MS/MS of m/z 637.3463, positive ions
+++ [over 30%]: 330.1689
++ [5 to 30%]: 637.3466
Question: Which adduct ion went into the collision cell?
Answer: [2M+Na]+
Question: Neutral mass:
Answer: 307.1784
Question: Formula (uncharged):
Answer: C17H25NO4
Question: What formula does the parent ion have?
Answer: C34H50N2NaO8+
Question: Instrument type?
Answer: Bruker timsTOF Pro 2
Question: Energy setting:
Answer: 20 eV
Question: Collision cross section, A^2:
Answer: 250.5
